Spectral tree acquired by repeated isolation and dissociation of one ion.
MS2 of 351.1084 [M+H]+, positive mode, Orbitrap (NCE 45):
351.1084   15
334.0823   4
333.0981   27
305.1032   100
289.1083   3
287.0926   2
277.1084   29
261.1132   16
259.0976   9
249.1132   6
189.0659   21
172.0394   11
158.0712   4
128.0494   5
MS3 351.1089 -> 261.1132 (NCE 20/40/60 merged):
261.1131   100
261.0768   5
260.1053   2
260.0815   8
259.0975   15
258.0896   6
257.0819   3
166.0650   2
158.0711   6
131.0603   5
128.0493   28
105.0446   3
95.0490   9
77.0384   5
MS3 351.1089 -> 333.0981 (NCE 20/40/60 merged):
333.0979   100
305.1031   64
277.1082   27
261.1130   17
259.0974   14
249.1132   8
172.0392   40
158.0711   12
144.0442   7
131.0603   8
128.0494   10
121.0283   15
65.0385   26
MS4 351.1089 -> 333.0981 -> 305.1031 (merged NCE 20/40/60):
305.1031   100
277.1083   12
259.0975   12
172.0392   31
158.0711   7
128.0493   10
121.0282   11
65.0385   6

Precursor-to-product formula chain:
C18H15N4O4+ -(C2H2O4)-> C16H13N4+
C18H15N4O4+ -(H2O)-> C18H13N4O3+ -(CO)-> C17H13N4O2+
FORMULA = C18H14N4O4
SMILES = O=C(O)c1cccc(Nc2ccnc(Nc3cccc(C(=O)O)c3)n2)c1
